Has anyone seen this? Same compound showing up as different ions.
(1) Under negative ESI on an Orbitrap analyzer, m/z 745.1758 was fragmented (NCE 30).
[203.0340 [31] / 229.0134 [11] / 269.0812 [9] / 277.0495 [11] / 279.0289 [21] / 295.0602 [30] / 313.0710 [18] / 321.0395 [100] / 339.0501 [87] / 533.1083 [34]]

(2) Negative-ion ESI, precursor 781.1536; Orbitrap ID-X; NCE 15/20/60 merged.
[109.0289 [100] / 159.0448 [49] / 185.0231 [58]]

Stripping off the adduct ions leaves 746.1831 from 745.1758 as [M-H]-; 746.1842 from 781.1536 as [M+Cl]-.
1. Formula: C38H34O16
2. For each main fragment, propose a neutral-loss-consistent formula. from the [M+Cl]- precursor, 159.0448 C10H7O2-; 109.0289 C6H5O2-
3. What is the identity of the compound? Dimethyl lithospermate B
4. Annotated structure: COC(=O)C(Cc1ccc(O)c(O)c1)OC(=O)C=Cc1ccc(O)c2c1C(C(=O)OC(Cc1ccc(O)c(O)c1)C(=O)OC)C(c1ccc(O)c(O)c1)O2
5. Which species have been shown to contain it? Salvia przewalskii, Cynoglossum stylosum
